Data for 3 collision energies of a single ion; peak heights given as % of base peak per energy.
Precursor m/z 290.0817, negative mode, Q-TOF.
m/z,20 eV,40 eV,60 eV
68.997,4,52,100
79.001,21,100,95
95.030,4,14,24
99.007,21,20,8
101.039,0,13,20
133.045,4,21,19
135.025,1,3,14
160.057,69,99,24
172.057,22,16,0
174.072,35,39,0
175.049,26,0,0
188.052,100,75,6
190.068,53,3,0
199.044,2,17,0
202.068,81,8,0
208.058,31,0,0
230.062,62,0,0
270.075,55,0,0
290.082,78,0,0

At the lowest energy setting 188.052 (C11H7FNO-) is the base peak; at the highest, 68.997 (CF3-) is.
{"adduct": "[M-H]-", "fragments": "270.075 C13H11F3NO2-, 230.062 C13H9FNO2-, 202.068 C12H9FNO-, 190.068 C11H9FNO-, 188.052 C11H7FNO-, 174.072 C11H9FN-, 172.057 C11H7FN-, 160.057 C10H7FN-", "formula": "C13H13F4NO2", "smiles": "O=C(COCC(F)(F)F)NC1CC1c1cccc(F)c1", "name": "N-[2-(3-fluorophenyl)cyclopropyl]-2-(2,2,2-trifluoroethoxy)acetamide"}
